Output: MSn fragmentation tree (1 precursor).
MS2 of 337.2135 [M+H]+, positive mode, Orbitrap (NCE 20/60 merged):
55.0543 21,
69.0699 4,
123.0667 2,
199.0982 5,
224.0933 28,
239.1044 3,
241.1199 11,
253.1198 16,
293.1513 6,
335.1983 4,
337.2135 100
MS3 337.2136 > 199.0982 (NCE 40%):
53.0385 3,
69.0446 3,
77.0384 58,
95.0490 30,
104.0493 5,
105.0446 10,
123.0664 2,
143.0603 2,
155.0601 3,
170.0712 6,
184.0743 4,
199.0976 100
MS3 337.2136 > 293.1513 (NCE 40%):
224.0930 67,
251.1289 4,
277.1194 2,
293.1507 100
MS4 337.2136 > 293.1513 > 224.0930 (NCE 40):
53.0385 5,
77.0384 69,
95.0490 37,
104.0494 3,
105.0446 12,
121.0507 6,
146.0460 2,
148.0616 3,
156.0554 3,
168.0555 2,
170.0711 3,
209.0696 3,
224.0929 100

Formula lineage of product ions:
C19H25N6+ -(C8H14N2)-> C11H11N4+
C19H25N6+ -(C3H8)-> C16H17N6+ -(C4H7N)-> C12H10N5+
FORMULA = C19H24N6
SMILES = C1C(C)CC(C)CN1c1nc(Nc2ccccc2)c2cnn(C)c2n1
